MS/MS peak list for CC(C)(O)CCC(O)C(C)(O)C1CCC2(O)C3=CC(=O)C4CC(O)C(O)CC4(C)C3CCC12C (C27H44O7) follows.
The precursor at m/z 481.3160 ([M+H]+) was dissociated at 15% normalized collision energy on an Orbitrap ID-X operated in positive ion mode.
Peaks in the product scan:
Strong: 165.128 [C11H17O+], 371.223 [C23H31O4+], 445.296 [C27H41O5+]
